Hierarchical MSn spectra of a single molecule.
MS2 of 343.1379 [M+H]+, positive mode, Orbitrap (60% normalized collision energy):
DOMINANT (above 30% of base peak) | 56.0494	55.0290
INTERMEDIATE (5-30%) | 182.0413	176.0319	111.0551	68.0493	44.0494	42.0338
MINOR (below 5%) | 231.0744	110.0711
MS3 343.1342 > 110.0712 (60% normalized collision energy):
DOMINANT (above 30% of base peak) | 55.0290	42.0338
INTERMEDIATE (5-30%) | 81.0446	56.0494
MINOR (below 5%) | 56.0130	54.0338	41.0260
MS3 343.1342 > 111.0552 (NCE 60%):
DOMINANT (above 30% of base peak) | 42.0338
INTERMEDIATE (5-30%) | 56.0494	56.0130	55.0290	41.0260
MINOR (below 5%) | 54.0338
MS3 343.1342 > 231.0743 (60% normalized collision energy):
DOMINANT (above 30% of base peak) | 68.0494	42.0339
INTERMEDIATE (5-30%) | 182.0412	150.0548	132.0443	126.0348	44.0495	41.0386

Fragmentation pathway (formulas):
C15H18F3N4O2+ -(C10H10F3NO2)-> C5H8N3+
C15H18F3N4O2+ -(C10H11F3N2O)-> C5H7N2O+
C15H18F3N4O2+ -(C5H8N2O)-> C10H10F3N2O+
Composition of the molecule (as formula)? C15H17F3N4O2. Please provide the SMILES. CC(C)c1noc(CN2CC(Oc3ccnc(C(F)(F)F)c3)C2)n1.
